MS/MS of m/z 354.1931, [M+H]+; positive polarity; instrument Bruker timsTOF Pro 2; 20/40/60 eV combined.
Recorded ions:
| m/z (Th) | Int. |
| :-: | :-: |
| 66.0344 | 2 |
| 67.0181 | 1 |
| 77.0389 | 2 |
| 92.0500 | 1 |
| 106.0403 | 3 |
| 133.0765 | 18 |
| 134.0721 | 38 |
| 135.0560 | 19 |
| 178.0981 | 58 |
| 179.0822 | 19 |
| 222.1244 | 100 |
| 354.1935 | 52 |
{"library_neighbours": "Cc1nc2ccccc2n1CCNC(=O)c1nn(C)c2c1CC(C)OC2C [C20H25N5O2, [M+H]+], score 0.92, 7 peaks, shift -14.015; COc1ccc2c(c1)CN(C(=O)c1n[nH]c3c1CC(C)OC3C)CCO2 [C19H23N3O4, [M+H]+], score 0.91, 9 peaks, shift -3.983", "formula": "C19H23N5O2", "fragments": "222.1244 C11H16N3O2+, 179.0822 C9H11N2O2+, 178.0981 C9H12N3O+, 135.0560 C7H7N2O+, 134.0721 C7H8N3+", "groups": "amide; benzene ring; imidazole; pyrazole", "smiles": "Cc1nc2ccccc2n1CCNC(=O)c1n[nH]c2c1CC(C)OC2C"}
